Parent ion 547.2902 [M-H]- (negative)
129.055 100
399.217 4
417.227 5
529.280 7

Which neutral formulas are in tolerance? C32H41FN4OS (-1.9 ppm), C30H44O9 (-1.9 ppm), C25H50ClFO7S (+4.6 ppm), C24H50FO8PS (+4.9 ppm); 134 CHNOPSFCl formulas within 5 ppm
Neutral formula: C30H44O9
Assigned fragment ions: 529.280 C30H41O8-; 417.227 C24H33O6-; 399.217 C24H31O5-; 129.055 C6H9O3-
Natural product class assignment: Terpenoids > Triterpenoids
Structural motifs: carboxylic acid, ketone, alcohol, steroid-type tetracycle
Name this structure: 20-Hydroxylganoderic acid G
Write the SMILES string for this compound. CC(CC(=O)CC(C)(O)C1CC(=O)C2(C)C3=C(C(=O)C(O)C12C)C1(C)CCC(O)C(C)(C)C1CC3O)C(=O)O
Exam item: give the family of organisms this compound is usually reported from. Ganodermataceae
Which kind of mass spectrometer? Orbitrap ID-X
Which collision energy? NCE 20
